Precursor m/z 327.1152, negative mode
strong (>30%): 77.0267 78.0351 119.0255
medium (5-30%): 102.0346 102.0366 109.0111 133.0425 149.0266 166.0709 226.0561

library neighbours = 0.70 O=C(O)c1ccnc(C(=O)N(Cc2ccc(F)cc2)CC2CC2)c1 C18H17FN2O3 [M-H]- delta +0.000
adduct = [M-H]-
formula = C18H17FN2O3
precursor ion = C18H16FN2O3-
fragments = 119.0255 C6H3N2O-, 102.0346 C7H4N-, 78.0351 C5H4N-
name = 4-[(cyclopropylmethyl)[(4-fluorophenyl)methyl]carbamoyl]pyridine-2-carboxylic acid
smiles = n1ccc(C(=O)N(Cc2ccc(F)cc2)CC2CC2)cc1C(=O)O
instrument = Bruker timsTOF Pro 2
collision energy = 60 eV
ccs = 183.6
